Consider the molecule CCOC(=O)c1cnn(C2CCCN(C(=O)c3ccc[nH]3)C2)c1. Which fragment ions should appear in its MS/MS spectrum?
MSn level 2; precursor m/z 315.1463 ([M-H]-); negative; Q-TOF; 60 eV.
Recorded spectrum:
111.020 [100]
67.030 [78]
139.051 [51]
65.999 [4]
110.012 [4]
95.025 [4]
CCS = 175.0
